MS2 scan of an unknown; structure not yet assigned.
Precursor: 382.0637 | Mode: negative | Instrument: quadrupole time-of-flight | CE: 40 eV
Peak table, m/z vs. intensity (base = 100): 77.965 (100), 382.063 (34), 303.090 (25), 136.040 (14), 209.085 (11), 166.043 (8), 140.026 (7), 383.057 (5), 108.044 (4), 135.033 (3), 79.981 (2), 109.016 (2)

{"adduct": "[M-H]-", "precursor_ion": "C16H17ClN3O4S-", "formula": "C16H18ClN3O4S", "groups": "amide, aniline nitrogen, sulfonamide, benzene ring, piperazine, furan, aryl chloride", "name": "5-[4-(5-chloro-2-methylphenyl)piperazine-1-carbonyl]furan-2-sulfonamide", "smiles": "Cc1ccc(Cl)cc1N1CCN(C(=O)c2ccc(S(N)(=O)=O)o2)CC1"}
